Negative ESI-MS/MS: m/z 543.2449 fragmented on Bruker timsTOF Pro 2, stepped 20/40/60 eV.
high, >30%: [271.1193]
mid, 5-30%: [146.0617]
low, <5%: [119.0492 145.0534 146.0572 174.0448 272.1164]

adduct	[2M-H]-
formula	C14H16N4O2
fragments	271.1193 C14H15N4O2-; 146.0617 C9H8NO-
smiles	CCn1nncc1C(=O)N1CCc2ccc(O)cc2C1
